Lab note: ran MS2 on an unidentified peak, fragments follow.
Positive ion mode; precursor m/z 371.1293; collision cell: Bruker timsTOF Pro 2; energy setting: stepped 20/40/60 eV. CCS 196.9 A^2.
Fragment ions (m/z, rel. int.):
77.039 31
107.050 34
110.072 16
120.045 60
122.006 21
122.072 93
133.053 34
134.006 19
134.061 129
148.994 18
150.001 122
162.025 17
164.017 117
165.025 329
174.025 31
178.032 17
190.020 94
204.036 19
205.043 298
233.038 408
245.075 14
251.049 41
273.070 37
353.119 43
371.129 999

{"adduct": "[M+H]+", "formula": "C17H18N6O2S", "smiles": "COc1ccc(Nc2nc(C(=O)NCc3nncn3C3CC3)cs2)cc1"}
